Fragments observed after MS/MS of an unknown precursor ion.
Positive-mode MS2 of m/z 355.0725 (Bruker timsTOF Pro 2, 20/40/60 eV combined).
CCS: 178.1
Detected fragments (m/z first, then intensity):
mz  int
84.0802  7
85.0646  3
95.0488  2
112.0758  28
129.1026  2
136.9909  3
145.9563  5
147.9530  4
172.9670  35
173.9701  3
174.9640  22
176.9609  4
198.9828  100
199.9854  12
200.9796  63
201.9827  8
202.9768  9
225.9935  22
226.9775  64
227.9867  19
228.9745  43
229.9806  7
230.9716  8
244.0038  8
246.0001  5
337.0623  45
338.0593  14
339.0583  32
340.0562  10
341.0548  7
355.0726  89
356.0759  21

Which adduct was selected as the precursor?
[M+H]+
Mass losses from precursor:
H2O (water) to 337.0623
What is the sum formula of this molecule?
C15H16Cl2N4O2
Structure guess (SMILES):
CC1NC(=O)CCC1NC(=O)Cc1cn2cc(Cl)cc(Cl)c2n1
